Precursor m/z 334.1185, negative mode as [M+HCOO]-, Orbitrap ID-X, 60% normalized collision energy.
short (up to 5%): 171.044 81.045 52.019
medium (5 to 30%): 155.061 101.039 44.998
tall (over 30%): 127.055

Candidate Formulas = C12H20ClN3O3 (+3.4 ppm), C11H20N3O4P (+4.0 ppm), C18H15N3O (-4.2 ppm); 13 CHNOPSFCl formulas within 5 ppm
Formula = C18H15N3O
Precursor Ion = C19H16N3O3-
Groups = amide; benzene ring
Smiles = O=C(NCc1ccccc1)c1cnnc(-c2ccccc2)c1
